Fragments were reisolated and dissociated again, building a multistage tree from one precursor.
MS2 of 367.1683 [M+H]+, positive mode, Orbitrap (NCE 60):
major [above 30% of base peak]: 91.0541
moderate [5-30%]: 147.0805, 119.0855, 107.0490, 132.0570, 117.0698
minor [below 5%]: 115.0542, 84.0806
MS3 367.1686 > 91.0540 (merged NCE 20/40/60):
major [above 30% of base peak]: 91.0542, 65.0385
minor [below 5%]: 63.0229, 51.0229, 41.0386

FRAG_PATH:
C18H27N2O4S+ -(C11H20N2O4S)-> C7H7+
Formula: C18H26N2O4S
Smiles: CCS(=O)(=O)N1CCC(NC(=O)C2(c3ccccc3OC)CC2)CC1
